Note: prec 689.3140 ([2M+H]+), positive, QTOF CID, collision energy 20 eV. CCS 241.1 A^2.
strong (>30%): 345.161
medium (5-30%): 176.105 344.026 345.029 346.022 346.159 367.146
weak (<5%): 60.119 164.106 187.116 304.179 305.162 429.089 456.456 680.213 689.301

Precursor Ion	C38H43F2N4O6+
Formula	C19H21FN2O3
Smiles	COc1cc(C(=O)NCc2ccc(NC(=O)C(C)C)cc2)ccc1F
